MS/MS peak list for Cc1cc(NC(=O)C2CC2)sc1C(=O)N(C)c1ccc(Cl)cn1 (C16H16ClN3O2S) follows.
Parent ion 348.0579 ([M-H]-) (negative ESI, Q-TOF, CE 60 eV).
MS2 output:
'141.0224','999' [C6H6ClN2-] '105.0460','153' [C6H5N2-] '136.9932','92' '127.9904','73' '108.9991','49' [C5H3NS-]
